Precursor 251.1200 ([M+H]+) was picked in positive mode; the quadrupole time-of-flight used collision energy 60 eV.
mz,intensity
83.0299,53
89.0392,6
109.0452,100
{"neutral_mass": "250.1118", "precursor_ion": "C13H16FN2O2+", "fragments": "109.0452 C7H6F+", "diagnostic_ions": "109.0452 = fluorobenzyl", "formula": "C13H15FN2O2", "rdbe": "7", "groups": "imide; urea; benzene ring; aryl fluoride", "smiles": "CC1C(=O)N(Cc2ccccc2F)C(=O)NC1C", "name": "3-[(2-fluorophenyl)methyl]-5,6-dimethyl-1,3-diazinane-2,4-dione"}
